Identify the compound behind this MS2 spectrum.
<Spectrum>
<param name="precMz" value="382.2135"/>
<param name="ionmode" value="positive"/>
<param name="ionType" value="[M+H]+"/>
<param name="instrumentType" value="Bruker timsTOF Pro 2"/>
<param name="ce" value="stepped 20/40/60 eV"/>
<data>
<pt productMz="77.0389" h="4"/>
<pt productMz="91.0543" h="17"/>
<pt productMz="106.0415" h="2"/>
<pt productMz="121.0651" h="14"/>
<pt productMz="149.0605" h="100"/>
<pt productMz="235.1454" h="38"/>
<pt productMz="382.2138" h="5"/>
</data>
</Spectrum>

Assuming [M+H]+, what neutral mass results? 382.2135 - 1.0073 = 381.2062 Da.
Candidates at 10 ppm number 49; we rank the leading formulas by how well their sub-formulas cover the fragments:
C19H28FN3O4 -0.4 ppm, 100%
C15H27N9OS +0.8 ppm, 100%
C22H27N3O3 +2.6 ppm, 100%
Fragment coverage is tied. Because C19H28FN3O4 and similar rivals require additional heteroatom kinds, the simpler C22H27N3O3 is chosen (+2.6 ppm; RDBE 11).
Annotated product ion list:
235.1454 C13H19N2O2+, loss of C9H9NO
149.0605 C9H9O2+, loss of C13H19N3O
121.0651 C8H9O+, loss of C14H19N3O2
91.0543 C7H7+, loss of C15H21N3O3; benzyl/tropylium
77.0389 C6H5+, loss of C16H23N3O3; phenyl
Substructure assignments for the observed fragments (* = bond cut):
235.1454 *N1CCN(C(=O)c2ccc(C)c(OC)c2)CC1
149.0605 *C(=O)c1ccc(C)c(OC)c1
121.0651 *c1ccc(C)c(OC)c1
91.0543 *Cc1ccccc1
Solution: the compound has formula C22H27N3O3 and SMILES O=C(NCCc1ccccc1)N1CCN(C(=O)c2ccc(C)c(OC)c2)CC1.
